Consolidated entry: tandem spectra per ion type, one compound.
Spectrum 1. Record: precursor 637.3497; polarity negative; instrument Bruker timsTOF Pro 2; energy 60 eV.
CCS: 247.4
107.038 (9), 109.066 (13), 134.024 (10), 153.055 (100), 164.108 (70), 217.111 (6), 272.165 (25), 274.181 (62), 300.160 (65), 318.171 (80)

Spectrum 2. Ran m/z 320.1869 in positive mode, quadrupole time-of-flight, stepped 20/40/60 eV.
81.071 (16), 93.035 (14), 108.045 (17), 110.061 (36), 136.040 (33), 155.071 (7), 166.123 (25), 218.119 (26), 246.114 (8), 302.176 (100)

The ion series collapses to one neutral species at 319.1785 from 637.3497 as [2M-H]-, 319.1796 from 320.1869 as [M+H]+.
formula	C18H25NO4
fragments	from the [M+H]+ precursor, 302.176 C18H24NO3+, 218.119 C13H16NO2+, 166.123 C10H16NO+, 136.040 C7H6NO2+, 110.061 C6H8NO+
smiles	CCC(C)Oc1cccc(NC(=O)C2CCCCC2C(=O)O)c1
